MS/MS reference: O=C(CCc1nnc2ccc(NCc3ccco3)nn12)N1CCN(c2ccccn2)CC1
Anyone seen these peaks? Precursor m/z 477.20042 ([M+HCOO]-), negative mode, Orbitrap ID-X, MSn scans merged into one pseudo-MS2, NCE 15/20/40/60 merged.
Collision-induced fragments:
173.04648 100 C8H5N4O-
145.05193 51 C7H5N4-
431.19475 30 C22H23N8O2-
336.15753 16 C17H18N7O-
95.02509 5
146.03578 5
67.01886 4 C4H3O-
64.01920 3 C4H2N-
351.16827 2 C17H19N8O-
241.07282 2
